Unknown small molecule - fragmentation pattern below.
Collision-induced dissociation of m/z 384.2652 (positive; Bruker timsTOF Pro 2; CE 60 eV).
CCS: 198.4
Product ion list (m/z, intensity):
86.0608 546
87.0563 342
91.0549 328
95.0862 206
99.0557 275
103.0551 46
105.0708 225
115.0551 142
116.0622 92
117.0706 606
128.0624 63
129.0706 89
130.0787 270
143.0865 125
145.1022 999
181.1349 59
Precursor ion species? [M+H]+. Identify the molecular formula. C23H33N3O2. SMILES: CC(=O)N1CCN(C(=O)NC2CC(C)(C)c3ccccc32)CC12CCCCC2.
